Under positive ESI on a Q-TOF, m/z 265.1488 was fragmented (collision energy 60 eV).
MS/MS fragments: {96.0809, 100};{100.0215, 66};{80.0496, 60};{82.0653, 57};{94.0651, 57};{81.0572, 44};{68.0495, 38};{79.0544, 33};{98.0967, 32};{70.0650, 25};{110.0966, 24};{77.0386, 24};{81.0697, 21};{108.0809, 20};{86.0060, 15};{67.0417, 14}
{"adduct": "[M+H]+", "formula": "C13H20N4S", "groups": "tertiary amine, aniline nitrogen, pyrrolidine", "smiles": "N1(C)C2CCC1CN(c1nc(C3CC3)ns1)CC2"}
